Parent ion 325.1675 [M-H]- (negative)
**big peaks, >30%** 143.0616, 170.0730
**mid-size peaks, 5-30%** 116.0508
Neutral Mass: 326.1743
Formula: C18H22N4O2
Fragments: 170.0730 C10H8N3-
Smiles: CC(NC(=O)Nc1cnc(-c2ccccc2)nc1)C1CCOCC1
Instrument: Bruker timsTOF Pro 2
Collision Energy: 60 eV
Ccs: 189.2
